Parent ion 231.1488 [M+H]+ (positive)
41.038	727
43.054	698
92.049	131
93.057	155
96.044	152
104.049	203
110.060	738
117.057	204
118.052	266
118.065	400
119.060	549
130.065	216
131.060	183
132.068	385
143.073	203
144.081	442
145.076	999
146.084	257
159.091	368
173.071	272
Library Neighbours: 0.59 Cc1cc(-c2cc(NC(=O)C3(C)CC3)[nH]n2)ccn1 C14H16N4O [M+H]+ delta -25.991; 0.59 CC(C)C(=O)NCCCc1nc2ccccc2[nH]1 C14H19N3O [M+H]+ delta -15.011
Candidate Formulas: C14H18N2O (-1.7 ppm), C9H18F4N2 (+4.0 ppm)
Formula: C14H18N2O
Smiles: c1ccc2c(C(=O)C(C)C)c(C(C)C)nn2c1
Name: ibudilast
Instrument: Orbitrap ID-X
Collision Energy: 60% (normalized)
